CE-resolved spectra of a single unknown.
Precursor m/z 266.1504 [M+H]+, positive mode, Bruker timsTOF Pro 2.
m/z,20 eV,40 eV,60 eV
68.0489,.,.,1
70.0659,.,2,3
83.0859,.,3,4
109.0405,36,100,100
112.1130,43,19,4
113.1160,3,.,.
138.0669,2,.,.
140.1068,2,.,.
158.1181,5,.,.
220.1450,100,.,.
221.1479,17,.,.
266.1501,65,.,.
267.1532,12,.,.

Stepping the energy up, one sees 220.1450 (C12H18N3O+) lose its lead to 109.0405 (C5H5N2O+).
Based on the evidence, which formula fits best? C13H19N3O3. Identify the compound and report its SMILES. Cc1cc(C(=O)N2CCC(C(=O)O)(C(C)C)C2)n[nH]1.
